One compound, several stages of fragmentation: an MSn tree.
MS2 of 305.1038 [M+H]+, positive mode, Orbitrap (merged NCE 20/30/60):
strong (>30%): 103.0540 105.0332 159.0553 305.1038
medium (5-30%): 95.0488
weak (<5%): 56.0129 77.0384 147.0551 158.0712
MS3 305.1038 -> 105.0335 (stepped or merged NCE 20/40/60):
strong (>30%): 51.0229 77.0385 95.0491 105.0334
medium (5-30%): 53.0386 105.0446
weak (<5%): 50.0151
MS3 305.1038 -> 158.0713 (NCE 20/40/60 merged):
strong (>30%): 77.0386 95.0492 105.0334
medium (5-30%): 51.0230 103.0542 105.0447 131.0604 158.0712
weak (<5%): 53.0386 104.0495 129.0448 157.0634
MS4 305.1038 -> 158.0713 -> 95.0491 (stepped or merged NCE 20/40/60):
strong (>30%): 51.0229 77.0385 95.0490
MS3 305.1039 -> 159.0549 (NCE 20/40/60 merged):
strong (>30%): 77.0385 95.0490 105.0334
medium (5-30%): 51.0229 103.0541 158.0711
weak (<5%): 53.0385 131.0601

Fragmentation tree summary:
C17H13N4O2+ -(C8H6N2O)-> C9H7N2O+
Question: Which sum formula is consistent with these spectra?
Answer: C17H12N4O2
Question: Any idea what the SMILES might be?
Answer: O=c1c2ccccc2ncn1Cc1nnc(-c2ccccc2)o1
